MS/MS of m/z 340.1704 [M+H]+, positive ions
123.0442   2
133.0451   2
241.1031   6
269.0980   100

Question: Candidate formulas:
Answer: C21H22FNO2 (-1.0 ppm), C12H25N3O8 (-3.1 ppm), C18H23F2NO3 (-4.4 ppm), C14H27F2N3S2 (+4.9 ppm); 21 CHNOPSFCl formulas within 5 ppm
Question: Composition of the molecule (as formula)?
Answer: C21H22FNO2
Question: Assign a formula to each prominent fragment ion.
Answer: 269.0980 C17H14FO2+; 241.1031 C16H14FO+
Question: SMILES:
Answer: COc1ccc2c(c1)C(c1ccc(F)cc1)=C(CN1CCCC1)CO2
Question: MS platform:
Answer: Orbitrap ID-X
Question: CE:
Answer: NCE 20
